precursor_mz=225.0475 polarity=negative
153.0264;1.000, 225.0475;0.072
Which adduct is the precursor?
[M-H]-
So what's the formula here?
C10H8F2N2O2
Which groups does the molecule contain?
carboxylic acid; benzene ring; imidazole; aryl fluoride
Annotation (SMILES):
O=C(O)CCn1cnc2cc(F)c(F)cc21
Identified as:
3-(5,6-difluoro-1H-1,3-benzodiazol-1-yl)propanoic acid
Instrument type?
Orbitrap ID-X
Energy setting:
NCE 15%
